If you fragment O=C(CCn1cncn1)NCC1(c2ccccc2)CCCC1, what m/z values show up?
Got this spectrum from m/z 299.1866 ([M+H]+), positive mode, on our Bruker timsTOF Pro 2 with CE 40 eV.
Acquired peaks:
[72.045,47] (C3H6NO+);[79.054,2] (C6H7+);[81.070,16] (C6H9+);[91.055,100] (C7H7+);[105.070,3] (C8H9+);[117.071,10] (C9H9+);[159.117,7] (C12H15+);[230.154,4] (C15H20NO+)
